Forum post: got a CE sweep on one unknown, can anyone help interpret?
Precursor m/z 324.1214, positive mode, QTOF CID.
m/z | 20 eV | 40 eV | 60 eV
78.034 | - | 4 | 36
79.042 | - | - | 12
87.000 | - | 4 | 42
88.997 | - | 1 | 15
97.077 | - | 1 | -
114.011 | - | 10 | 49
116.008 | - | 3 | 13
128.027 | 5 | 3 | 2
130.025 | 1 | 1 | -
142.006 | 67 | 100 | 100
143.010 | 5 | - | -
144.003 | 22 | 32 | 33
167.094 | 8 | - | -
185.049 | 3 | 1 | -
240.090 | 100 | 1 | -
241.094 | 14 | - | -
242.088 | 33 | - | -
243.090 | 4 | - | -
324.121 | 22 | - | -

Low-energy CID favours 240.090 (C11H15ClN3O+), whereas high-energy CID favours 142.006 (C6H5ClNO+).
Adduct: [M+H]+. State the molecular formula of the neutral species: C14H18ClN5O2. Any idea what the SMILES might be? Cc1nc(CN2CCN(C(=O)c3cc(Cl)cn3C)CC2)no1.
